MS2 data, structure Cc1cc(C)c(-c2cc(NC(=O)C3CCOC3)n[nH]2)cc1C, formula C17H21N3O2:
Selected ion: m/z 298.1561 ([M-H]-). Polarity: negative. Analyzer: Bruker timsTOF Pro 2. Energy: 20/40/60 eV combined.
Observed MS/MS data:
200.119 71 C12H14N3-
212.119 3 C13H14N3-
226.099 34 C13H12N3O-
268.146 19 C16H18N3O-
280.145 3 C17H18N3O-
298.157 100 C17H20N3O2-
Collision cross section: 183.9
